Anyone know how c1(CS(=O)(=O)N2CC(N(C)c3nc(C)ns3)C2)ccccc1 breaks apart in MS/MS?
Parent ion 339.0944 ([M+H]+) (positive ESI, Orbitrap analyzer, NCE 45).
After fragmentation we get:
56.0495:20 91.0541:65 102.0007:6 113.0168:9 114.0246:6 129.0355:6 130.0433:4 154.0432:100 155.0511:74 183.0699:7 231.0369:59 339.0943:6
